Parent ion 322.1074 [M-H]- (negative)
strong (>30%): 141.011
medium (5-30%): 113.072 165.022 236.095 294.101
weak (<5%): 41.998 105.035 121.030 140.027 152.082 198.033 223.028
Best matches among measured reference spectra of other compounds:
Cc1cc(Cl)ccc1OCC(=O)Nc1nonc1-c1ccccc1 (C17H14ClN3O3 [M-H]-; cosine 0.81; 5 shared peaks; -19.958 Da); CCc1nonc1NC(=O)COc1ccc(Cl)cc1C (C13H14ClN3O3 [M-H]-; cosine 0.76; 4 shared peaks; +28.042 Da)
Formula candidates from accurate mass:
C13H18N5O3P (-0.2 ppm), C14H18ClN5O2 (-0.7 ppm), C8H18F4N5O2P (+3.9 ppm), C15H13N7O2 (+5.0 ppm); 28 CHNOPSFCl formulas within 5 ppm
What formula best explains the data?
C14H18ClN5O2
What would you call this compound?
N-(2-butyl-2H-tetrazol-5-yl)-2-(4-chloro-2-methylphenoxy)acetamide
Structure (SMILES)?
CCCCn1nnc(NC(=O)COc2ccc(Cl)cc2C)n1
Which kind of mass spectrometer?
Orbitrap ID-X, MSn scans merged into one pseudo-MS2
Which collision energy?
NCE 15/20/40/60 merged
